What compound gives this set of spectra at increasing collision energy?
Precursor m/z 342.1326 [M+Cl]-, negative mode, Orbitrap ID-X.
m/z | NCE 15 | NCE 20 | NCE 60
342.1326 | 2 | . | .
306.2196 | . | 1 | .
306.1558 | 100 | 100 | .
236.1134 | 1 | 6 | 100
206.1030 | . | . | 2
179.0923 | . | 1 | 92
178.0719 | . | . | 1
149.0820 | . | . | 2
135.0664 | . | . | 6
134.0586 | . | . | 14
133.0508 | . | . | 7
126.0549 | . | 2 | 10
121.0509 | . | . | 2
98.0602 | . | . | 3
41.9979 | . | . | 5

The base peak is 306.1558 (C14H20N5O3-) when the collision energy is low and 236.1134 (C10H14N5O2-) when it is high.
formula	C14H21N5O3
smiles	C1COCCN1c1ncc(NC(=O)CNC(=O)CCC)cn1
